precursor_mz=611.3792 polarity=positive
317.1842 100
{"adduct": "[2M+Na]+", "formula": "C16H26N2O3", "fragments": "317.1842 C16H26N2NaO3+", "instrument": "Bruker timsTOF Pro 2", "collision_energy": "stepped 20/40/60 eV", "ccs": "242.8"}
